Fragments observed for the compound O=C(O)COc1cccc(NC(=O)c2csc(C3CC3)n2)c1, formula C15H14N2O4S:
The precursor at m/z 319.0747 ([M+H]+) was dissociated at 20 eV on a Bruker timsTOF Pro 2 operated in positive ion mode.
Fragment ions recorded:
122.0607 5 C7H8NO+
152.0171 100 C7H6NOS+
170.0277 4
273.0704 5 C14H13N2O2S+
301.0652 7 C15H13N2O3S+
319.0754 38 C15H15N2O4S+
